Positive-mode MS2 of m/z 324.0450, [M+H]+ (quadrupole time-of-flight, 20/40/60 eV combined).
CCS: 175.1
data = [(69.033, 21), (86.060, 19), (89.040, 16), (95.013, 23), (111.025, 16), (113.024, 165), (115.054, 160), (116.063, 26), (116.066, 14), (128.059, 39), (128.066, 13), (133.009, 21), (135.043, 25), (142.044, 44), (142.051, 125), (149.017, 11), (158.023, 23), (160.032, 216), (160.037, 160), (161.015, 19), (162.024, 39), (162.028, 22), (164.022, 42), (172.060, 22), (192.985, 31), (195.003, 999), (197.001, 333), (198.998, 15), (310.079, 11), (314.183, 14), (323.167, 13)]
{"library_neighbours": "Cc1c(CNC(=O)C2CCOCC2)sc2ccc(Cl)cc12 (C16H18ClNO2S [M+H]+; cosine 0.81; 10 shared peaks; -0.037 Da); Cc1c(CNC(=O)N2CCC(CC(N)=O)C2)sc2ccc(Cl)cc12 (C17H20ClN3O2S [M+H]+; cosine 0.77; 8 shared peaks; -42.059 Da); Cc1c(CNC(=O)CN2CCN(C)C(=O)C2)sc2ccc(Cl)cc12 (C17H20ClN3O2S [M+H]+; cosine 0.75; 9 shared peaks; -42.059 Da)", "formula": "C15H14ClNO3S", "smiles": "Cc1c(CNC(=O)C2(C(=O)O)CC2)sc2ccc(Cl)cc12"}
